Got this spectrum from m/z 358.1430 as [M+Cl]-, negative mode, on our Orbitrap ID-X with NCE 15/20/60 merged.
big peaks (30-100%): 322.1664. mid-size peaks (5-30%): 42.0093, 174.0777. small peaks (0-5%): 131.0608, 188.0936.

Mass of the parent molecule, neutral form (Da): 323.1746. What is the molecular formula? C18H21N5O. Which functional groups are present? alcohol; benzene ring. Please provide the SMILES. Cc1ccc(-n2nnnc2NCC(O)c2cc(C)cc(C)c2)cc1.
